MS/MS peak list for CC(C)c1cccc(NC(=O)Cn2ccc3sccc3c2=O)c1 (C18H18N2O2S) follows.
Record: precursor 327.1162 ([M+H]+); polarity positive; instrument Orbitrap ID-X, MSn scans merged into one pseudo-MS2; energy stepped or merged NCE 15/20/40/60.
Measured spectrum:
# > 30 %
134.006	152.016	164.016	192.011
# 5–30 %
63.023	90.034	106.995
# ≤ 5 %
64.018
